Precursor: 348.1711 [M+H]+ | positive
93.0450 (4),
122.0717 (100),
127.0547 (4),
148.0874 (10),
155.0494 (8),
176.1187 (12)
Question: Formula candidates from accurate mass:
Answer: C10H26FN5O5S (-0.1 ppm), C21H21N3O2 (+1.3 ppm), C11H27FN3O6P (+4.8 ppm); 50 CHNOPSFCl formulas within 10 ppm
Question: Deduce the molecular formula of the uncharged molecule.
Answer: C21H21N3O2
Question: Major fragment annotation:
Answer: 176.1187 C10H14N3+; 155.0494 C11H7O+; 148.0874 C8H10N3+; 122.0717 C6H8N3+; 93.0450 C5H5N2+
Question: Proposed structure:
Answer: c1c(C(=O)Nc2cccnc2N2CCC(O)CC2)ccc2ccccc12
Question: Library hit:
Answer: N-[2-(4-hydroxypiperidin-1-yl)pyridin-3-yl]naphthalene-2-carboxamide
Question: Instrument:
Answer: Bruker timsTOF Pro 2
Question: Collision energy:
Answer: 40 eV
Question: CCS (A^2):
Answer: 188.2
